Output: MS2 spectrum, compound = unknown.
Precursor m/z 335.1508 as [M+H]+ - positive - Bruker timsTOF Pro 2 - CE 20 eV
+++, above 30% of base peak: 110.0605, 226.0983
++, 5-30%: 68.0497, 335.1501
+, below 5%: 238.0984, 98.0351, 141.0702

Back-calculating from [M+H]+, 335.1508 - 1.0073 yields a neutral mass of 334.1435 Da.
We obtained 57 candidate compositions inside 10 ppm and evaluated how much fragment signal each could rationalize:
C12H18N10S -0.4 ppm, 100%
C19H18N4O2 +1.6 ppm, 100%
C16H19FN4O3 -1.8 ppm, 100%
C14H19ClN8 +4.2 ppm, 100%
Equal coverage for C19H18N4O2 and C12H18N10S in the MS/MS; the formula we report is C19H18N4O2 (+1.6 ppm, RDBE 13).
MS2 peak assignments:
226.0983 C13H12N3O+, loss of C6H7NO
110.0605 C6H8NO+, loss of C13H11N3O
68.0497 C4H6N+, loss of C15H13N3O2
Structural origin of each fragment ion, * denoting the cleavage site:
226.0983 *Nc1nnc(Cc2ccc3ccccc3c2)o1
110.0605 *Cc1c(C)noc1C
Which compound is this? N-[(3,5-dimethyl-1,2-oxazol-4-yl)methyl]-5-[(naphthalen-2-yl)methyl]-1,3,4-oxadiazol-2-amine, C19H18N4O2, SMILES Cc1noc(C)c1CNc1nnc(Cc2ccc3ccccc3c2)o1.
